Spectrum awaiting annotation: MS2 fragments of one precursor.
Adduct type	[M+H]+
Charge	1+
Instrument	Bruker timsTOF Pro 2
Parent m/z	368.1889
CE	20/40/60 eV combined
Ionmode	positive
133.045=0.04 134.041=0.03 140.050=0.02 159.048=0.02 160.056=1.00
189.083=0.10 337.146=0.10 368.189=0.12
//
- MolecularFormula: C20H22FN5O
- Name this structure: (4S,5R)-4-({[(5-fluoroquinolin-8-yl)methyl]amino}methyl)-1-methyl-5-(1-methyl-1H-pyrazol-4-yl)pyrrolidin-2-one
- What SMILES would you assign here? CN1C(=O)CC(CNCc2ccc(F)c3cccnc23)C1c1cnn(C)c1
